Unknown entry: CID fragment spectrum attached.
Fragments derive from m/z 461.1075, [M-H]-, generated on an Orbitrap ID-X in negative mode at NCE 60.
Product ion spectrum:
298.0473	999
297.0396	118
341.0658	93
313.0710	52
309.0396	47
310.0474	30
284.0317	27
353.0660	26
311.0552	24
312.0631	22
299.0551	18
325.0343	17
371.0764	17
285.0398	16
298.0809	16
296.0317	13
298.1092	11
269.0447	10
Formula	C22H22O11
Groups	phenol, alcohol, methoxy, benzene ring
Name	Isoscoparin
Smiles	COc1cc(-c2cc(=O)c3c(O)c(C4OC(CO)C(O)C(O)C4O)c(O)cc3o2)ccc1O
